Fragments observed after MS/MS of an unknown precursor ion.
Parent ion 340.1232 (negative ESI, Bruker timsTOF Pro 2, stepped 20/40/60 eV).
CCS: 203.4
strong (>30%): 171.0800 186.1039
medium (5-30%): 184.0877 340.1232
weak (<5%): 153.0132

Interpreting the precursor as [M-H]- gives M = 340.1232 + 1.0073, i.e. 341.1305 Da.
Elemental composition C17H19N5OS (-1.6 ppm, RDBE 11), picked from 53 formulas within 10 ppm.
Observed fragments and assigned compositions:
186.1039 C11H12N3-, loss of C6H6N2OS
184.0877 C11H10N3-, loss of C6H8N2OS
Each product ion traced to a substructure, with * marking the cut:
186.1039 *Nc1cc(-c2ccccc2C)nn1C
184.0877 *Nc1cc(-c2ccccc2C)nn1C
Match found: C17H19N5OS / Cc1csc(CNC(=O)Nc2cc(-c3ccccc3C)nn2C)n1
